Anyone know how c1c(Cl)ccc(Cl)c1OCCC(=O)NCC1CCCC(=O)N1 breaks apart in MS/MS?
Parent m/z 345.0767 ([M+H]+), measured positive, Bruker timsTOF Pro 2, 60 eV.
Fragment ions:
111.0002:100 144.9608:92 146.9765:43 174.9713:42 172.9669:36 165.1024:34 112.0760:31 108.9844:29 84.0813:29 108.0688:26 95.0610:14 67.0548:14 123.0563:14 107.0614:11 137.1079:11 95.0499:10 69.0710:9 121.0766:8 94.0661:8 139.0059:8
Collision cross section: 178.5
